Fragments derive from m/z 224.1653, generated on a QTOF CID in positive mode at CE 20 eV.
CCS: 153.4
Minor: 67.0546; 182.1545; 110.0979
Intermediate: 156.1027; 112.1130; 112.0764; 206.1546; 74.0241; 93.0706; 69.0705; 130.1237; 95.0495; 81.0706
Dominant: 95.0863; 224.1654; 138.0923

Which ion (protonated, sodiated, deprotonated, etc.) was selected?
[M+H-CH3OH]+
Neutral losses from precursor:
H2O (water) to 206.1546
Neutral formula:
C14H25NO3
Does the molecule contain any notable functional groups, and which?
amide; alcohol; methoxy
Suggested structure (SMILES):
C1CCC(CO)(CNC(=O)CC2(OC)CCC2)C1
